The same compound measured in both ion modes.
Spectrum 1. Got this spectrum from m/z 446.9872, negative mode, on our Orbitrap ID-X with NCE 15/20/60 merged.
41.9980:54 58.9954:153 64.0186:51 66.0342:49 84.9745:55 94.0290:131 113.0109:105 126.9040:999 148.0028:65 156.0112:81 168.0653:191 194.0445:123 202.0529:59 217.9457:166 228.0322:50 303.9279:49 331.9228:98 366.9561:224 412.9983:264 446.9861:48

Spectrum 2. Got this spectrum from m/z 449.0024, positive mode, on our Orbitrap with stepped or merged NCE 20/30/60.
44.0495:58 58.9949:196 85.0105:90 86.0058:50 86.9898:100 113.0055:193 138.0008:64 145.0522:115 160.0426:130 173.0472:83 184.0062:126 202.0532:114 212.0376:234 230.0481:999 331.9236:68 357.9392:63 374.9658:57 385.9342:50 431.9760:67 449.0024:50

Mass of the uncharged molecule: 447.9945 from 446.9872 as [M-H]-; 447.9951 from 449.0024 as [M+H]+.
Question: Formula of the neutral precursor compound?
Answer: C15H17IN2O4S
Question: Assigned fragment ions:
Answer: from the [M-H]- precursor, 217.9457 C6H5IN-; 202.0529 C8H12NO3S-; 156.0112 C6H6NO2S-; 126.9040 I-; 58.9954 C2H3S-
Question: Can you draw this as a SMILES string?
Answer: CCOC(=O)C(N)CSC1CC(=O)N(c2ccc(I)cc2)C1=O
Question: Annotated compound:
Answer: ethyl S-[1-(4-iodophenyl)-2,5-dioxopyrrolidin-3-yl]cysteinate
